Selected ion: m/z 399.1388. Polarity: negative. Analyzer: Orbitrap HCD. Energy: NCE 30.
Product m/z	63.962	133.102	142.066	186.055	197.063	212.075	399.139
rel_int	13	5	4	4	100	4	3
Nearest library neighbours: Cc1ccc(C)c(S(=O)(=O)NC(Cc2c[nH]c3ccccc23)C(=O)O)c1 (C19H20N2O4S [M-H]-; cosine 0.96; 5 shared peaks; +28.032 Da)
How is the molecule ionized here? [M-H]-
Which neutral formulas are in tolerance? C21H21F5O2 (-0.2 ppm), C21H24N2O4S (+1.0 ppm), C14H30ClN4O3PS (-1.0 ppm), C17H28F3O3PS (+3.0 ppm), C9H25ClF3N8O2P (-4.5 ppm); 74 CHNOPSFCl formulas within 5 ppm
Which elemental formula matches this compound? C21H24N2O4S
Give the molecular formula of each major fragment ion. 212.075 C10H14NO2S-; 197.063 C10H13O2S-; 142.066 C10H8N-; 133.102 C10H13-; 63.962 O2S-
Propose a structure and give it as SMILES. Cc1cc(C)c(C)c(S(=O)(=O)NC(Cc2c[nH]c3ccccc23)C(=O)O)c1C
